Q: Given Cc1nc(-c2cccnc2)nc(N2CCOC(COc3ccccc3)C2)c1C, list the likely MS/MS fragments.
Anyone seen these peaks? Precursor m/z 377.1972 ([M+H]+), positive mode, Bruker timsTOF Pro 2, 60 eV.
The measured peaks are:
m/z (Th)	Intensity	assignment
80.0492	11	C5H6N+
105.0450	38	C6H5N2+
143.0610	23	C9H7N2+
184.0874	24	C11H10N3+
185.0938	12
186.1025	8	C11H12N3+
199.1086	14
200.1164	20
211.0988	19	C12H11N4+
213.1142	100	C12H13N4+
223.0986	14	C13H11N4+
224.1079	11
225.1142	39	C13H13N4+
227.1298	28	C13H15N4+
239.1297	42	C14H15N4+
241.1453	44	C14H17N4+
Collision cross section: 186.8
